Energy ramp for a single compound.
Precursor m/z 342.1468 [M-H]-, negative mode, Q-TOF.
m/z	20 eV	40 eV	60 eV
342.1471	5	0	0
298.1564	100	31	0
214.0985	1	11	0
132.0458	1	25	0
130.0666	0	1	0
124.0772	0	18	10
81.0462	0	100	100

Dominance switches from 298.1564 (C17H20N3O2-) to 81.0462 (C4H5N2-) across the collision energy range.
- List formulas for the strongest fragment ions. 298.1564 C17H20N3O2-; 214.0985 C12H12N3O-; 132.0458 C8H6NO-; 124.0772 C7H10NO-; 81.0462 C4H5N2-
- What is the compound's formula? C18H21N3O4
- Canonical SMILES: Cc1cc(C(=O)Nc2cccc(CC(=O)O)c2)n(C2CCOCC2)n1
- Structure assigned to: 2-{3-[3-methyl-1-(oxan-4-yl)-1H-pyrazole-5-amido]phenyl}acetic acid
